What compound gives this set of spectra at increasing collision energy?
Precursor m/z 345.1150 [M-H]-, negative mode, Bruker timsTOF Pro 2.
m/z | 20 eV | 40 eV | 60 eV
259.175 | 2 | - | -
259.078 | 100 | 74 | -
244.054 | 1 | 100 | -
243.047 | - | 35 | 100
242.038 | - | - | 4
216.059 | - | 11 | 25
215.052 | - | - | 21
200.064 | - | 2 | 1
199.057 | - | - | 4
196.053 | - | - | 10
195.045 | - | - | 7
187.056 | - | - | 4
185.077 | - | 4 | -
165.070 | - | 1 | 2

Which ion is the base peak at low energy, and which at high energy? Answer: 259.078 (C15H12FO3-) and 243.047 (C14H8FO3-), respectively.
- Chemical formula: C19H19FO5
- Assigned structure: COc1cc(-c2cc3c(cc2OC(C)(C)C(=O)O)OCC3)ccc1F
